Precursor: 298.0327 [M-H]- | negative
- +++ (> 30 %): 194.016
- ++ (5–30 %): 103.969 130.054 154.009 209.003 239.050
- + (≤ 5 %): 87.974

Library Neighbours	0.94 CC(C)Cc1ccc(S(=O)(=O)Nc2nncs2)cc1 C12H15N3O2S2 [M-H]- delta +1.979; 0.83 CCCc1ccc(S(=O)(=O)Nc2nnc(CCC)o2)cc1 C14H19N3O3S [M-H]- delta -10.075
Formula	C11H13N3O3S2
Rdbe	7
Groups	sulfonamide; benzene ring
Smiles	CCOCc1cccc(S(=O)(=O)Nc2nncs2)c1
Instrument	Bruker timsTOF Pro 2
Collision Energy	60 eV
Ccs	164.4
